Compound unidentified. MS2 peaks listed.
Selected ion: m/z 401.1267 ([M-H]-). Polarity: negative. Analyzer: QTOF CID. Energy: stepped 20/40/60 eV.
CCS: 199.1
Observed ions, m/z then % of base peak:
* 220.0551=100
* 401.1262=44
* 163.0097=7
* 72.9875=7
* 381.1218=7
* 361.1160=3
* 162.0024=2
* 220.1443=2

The [M-H]- assignment implies a neutral mass of 401.1267 + 1.0073 = 402.1340 Da.
formula_candidates=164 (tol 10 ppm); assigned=C17H21F3N4O2S; error=+0.6 ppm; rdbe=8
Candidate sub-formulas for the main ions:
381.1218 C17H19F2N4O2S-, loss of hydrogen fluoride (FH)
220.0551 C10H10N3OS-, loss of C7H10F3NO
Fragment-to-structure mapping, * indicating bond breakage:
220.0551 *Nc1nnc(Cc2cccc(OC)c2)s1
Name: 1-{5-[(3-methoxyphenyl)methyl]-1,3,4-thiadiazol-2-yl}-3-(1,1,1-trifluoro-3,3-dimethylbutan-2-yl)urea; Formula: C17H21F3N4O2S; SMILES: s1c(Cc2cccc(OC)c2)nnc1NC(=O)NC(C(C)(C)C)C(F)(F)F
